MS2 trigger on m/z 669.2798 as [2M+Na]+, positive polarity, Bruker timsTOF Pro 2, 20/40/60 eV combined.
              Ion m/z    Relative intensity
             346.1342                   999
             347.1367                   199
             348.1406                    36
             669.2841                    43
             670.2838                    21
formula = C16H19F2N3O2
